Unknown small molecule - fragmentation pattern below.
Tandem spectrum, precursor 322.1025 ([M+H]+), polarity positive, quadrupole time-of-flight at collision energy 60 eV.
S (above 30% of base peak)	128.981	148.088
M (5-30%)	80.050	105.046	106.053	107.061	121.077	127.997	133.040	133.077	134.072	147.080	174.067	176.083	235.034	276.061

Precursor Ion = C15H17FN3O2S+
Formula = C15H16FN3O2S
Rdbe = 9
Groups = amide; aniline nitrogen; pyridine; morpholine; thiophene; aryl fluoride
Smiles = Cc1nc(N2CCOCC2)ccc1NC(=O)c1sccc1F
